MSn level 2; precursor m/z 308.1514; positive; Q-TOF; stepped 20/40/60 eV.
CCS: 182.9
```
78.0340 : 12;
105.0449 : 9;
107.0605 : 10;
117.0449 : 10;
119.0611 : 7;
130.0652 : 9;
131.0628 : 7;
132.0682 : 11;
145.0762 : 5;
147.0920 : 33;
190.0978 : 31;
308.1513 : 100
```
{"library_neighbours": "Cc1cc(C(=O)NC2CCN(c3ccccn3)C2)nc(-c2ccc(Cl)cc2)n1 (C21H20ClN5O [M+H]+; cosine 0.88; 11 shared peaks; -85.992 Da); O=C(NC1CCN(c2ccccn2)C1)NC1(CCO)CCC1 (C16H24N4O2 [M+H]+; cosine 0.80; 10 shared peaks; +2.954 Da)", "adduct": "[M+H]+", "neutral_mass": "307.1433", "formula": "C17H17N5O", "precursor_ion": "C17H18N5O+", "fragments": "190.0978 C10H12N3O+; 147.0920 C9H11N2+; 132.0682 C8H8N2+; 117.0449 C7H5N2+; 78.0340 C5H4N+", "smiles": "Cc1nc(C(=O)NC2CCN(c3cccnc3)C2)ccc1C#N"}
